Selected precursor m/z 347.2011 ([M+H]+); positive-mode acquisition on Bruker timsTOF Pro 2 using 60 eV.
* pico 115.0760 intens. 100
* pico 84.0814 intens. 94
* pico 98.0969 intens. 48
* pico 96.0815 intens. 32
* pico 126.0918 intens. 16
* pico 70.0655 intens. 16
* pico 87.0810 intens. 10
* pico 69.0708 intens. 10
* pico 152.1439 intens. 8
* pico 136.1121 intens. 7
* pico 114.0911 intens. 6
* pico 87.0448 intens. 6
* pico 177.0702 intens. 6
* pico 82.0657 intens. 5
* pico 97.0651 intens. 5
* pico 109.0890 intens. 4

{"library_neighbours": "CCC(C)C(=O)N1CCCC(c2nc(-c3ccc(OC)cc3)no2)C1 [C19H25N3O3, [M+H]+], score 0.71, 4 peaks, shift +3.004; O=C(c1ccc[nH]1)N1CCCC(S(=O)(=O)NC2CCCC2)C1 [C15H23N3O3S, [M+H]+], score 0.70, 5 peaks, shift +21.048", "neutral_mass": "346.1926", "formula": "C16H30N2O4S", "precursor_ion": "C16H31N2O4S+", "rdbe": "3", "smiles": "CC(C)(CCN1CCCC(S(=O)(=O)NC2CCCC2)C1)C(=O)O"}
